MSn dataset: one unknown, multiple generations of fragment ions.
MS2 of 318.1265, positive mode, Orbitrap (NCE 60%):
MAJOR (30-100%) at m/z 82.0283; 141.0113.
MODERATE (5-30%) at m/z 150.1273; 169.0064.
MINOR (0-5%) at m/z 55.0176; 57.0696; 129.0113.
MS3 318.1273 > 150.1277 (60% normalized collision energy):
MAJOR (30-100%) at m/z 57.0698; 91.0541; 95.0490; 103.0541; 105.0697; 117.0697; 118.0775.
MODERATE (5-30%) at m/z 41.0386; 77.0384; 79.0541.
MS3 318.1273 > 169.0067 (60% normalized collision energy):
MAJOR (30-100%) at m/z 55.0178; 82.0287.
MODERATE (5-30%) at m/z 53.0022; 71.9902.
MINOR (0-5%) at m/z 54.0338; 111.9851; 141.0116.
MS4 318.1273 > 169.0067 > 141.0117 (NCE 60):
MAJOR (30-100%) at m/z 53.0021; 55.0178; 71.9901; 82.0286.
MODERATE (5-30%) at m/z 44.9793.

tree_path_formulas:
C16H20N3O2S+ -(C6H4N2O2S)-> C10H16N+
C16H20N3O2S+ -(C10H15N)-> C6H5N2O2S+ -(CO)-> C5H5N2OS+
Adduct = [M+H]+
Formula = C16H19N3O2S
Smiles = CC(C)(C)c1ccc(NC(=O)CSc2nccc(=O)[nH]2)cc1
